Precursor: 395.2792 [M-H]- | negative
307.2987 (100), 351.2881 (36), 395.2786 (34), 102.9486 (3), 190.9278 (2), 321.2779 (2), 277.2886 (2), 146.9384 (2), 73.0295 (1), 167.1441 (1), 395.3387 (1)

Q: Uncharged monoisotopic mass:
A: 396.2876
Q: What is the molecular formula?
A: C23H40O5
Q: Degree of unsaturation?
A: 4
Q: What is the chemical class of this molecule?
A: Diterpenoids
Q: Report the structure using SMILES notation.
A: C(C)(C=C(C)C=C(CC(C)C(=O)O)C(=O)O)CC(CO)CC(C)CC(C)CC
Q: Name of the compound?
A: Radiclonic acid
Q: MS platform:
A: Orbitrap ID-X, MSn scans merged into one pseudo-MS2
Q: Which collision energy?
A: merged NCE 20/30/40/45/60
